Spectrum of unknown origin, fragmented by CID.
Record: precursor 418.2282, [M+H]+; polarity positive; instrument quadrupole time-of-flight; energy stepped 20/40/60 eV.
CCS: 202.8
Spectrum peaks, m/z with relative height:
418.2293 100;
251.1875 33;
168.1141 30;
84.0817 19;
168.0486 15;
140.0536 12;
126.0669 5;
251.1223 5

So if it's [M+H]+, the molecule itself is 418.2282 - 1.0073 = 417.2209 Da.
Taking C21H31N5O2S from the 83 candidates at 10 ppm (+2.6 ppm error, RDBE 9).
Interpretation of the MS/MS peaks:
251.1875 C13H23N4O+, loss of C8H9NOS
251.1223 C13H19N2OS+, loss of C8H13N3O
168.1141 C8H14N3O+, loss of C13H18N2OS
168.0486 C8H10NOS+, loss of C13H22N4O
140.0536 C7H10NS+, loss of C14H22N4O2
126.0669 C5H8N3O+, loss of C16H24N2OS
84.0817 C5H10N+, loss of C16H22N4O2S; tetrahydropyridinium (piperidine type)
Which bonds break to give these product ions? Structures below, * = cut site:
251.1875 *N1CCCC(n2ncc(N(C)C(C)C)cc2=O)C1
251.1223 *C1CCCN(C(=O)Cc2csc(C(C)C)n2)C1
168.1141 *n1ncc(N(C)C(C)C)cc1=O
168.0486 *C(=O)Cc1csc(C(C)C)n1
The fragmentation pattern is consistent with c1(C(C)C)nc(CC(=O)N2CCCC(n3ncc(N(C)C(C)C)cc3=O)C2)cs1, formula C21H31N5O2S.
